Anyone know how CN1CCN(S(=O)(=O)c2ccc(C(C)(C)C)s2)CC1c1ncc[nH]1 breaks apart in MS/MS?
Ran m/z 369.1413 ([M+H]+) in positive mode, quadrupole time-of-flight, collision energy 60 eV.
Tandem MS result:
(69.045 22%)
(70.065 3%)
(81.045 4%)
(82.053 14%)
(95.061 2%)
(96.069 7%)
(97.077 100%)
(98.084 26%)
(122.072 3%)
(127.059 3%)
